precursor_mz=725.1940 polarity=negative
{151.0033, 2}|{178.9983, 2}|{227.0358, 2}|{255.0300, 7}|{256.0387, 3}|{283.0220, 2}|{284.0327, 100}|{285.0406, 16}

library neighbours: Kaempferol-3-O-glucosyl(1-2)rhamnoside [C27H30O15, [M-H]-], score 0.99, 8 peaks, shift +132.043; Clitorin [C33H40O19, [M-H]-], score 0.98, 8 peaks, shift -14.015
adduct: [M-H]-
formula: C32H38O19
fragments: 285.0406 C15H9O6-, 284.0327 C15H8O6-, 255.0300 C14H7O5-
class: Flavonoids
np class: Shikimates and Phenylpropanoids / Flavonoids / Flavonols
name: Camelliaside B
smiles: CC1OC(OCC2OC(Oc3c(-c4ccc(O)cc4)oc4cc(O)cc(O)c4c3=O)C(OC3OCC(O)C(O)C3O)C(O)C2O)C(O)C(O)C1O
main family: Fabaceae
instrument: Orbitrap ID-X
collision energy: NCE 45
